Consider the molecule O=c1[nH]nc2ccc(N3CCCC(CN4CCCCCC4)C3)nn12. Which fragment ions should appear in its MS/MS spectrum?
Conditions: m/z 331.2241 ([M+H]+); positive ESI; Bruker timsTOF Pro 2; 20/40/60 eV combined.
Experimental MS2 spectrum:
BIG PEAKS [above 30% of base peak]: 331.2244 [C17H27N6O+]	178.0727 [C7H8N5O+]	232.1196 [C11H14N5O+]
MID-SIZE PEAKS [5-30%]: 164.0567 [C6H6N5O+]	112.1124 [C7H14N+]	79.0294
SMALL PEAKS [below 5%]: 150.0539	151.0616	204.1253 [C10H14N5+]	176.1185	93.0452	95.0605
Collision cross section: 174.3
